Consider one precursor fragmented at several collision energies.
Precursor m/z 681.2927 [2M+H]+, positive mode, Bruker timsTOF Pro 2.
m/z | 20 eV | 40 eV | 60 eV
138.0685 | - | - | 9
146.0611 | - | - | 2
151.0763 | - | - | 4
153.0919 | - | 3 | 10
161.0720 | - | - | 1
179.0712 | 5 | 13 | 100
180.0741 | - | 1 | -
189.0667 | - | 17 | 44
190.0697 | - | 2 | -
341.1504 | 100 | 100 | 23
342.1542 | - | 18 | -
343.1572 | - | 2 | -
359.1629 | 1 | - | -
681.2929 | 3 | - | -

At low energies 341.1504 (C19H21N2O4+) dominates the spectrum; 179.0712 (C10H11O3+) does so at high energies.
Top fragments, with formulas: 341.1504 C19H21N2O4+; 189.0667 C10H9N2O2+; 179.0712 C10H11O3+; 153.0919 C9H13O2+. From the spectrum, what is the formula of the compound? C19H20N2O4. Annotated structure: COc1cc(C)c(C(=O)Nc2ccc3c(c2)C(=O)NCC3)cc1OC.
